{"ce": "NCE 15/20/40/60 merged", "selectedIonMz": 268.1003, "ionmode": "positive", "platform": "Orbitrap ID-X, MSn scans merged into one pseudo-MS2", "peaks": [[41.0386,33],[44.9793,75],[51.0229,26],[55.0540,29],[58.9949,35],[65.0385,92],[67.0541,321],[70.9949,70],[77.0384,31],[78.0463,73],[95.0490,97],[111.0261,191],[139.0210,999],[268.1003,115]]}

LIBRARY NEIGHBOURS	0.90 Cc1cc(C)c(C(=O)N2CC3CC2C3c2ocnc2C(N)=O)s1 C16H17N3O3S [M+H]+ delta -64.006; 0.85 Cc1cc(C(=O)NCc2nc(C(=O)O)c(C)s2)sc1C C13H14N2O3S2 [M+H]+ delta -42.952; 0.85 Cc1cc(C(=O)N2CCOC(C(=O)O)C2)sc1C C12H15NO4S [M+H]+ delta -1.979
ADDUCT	[M+H]+
FORMULA	C13H17NO3S
PRECURSOR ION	C13H18NO3S+
FRAGMENTS	139.0210 C7H7OS+; 111.0261 C6H7S+; 95.0490 C6H7O+; 67.0541 C5H7+; 65.0385 C5H5+
NAME	2-[N-(cyclopropylmethyl)-1-(2,5-dimethylthiophen-3-yl)formamido]acetic acid
SMILES	Cc1cc(C(=O)N(CC(=O)O)CC2CC2)c(C)s1
